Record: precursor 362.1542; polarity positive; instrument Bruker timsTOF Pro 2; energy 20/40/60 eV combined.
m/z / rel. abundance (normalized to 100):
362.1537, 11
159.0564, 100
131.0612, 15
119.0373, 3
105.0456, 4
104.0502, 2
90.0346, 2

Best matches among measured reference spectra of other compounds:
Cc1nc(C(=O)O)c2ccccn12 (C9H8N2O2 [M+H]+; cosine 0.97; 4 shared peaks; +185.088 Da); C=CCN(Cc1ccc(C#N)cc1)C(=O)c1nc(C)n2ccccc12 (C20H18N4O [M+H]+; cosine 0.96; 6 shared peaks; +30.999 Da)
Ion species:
[M+H]+
Candidate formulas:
C12H22F3N3O6 (+2.4 ppm), C18H23N3O3S (+2.5 ppm), C17H25ClFNO4 (+3.6 ppm), C13H29FNO5PS (-5.2 ppm); 78 CHNOPSFCl formulas within 10 ppm
Best-fit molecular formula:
C18H23N3O3S
What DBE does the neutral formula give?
9
Write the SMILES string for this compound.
Cc1nc(C(=O)N2CCS(=O)(=O)C3(CCCCC3)C2)c2ccccn12
